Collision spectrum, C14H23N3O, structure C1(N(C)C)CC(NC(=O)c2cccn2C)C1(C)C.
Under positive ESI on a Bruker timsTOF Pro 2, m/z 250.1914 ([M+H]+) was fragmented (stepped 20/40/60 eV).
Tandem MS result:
+++, >30%: [108.045 250.192]
++, 5-30%: [80.051 205.134]
+, <5%: [126.129 162.129]
Collision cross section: 159.4
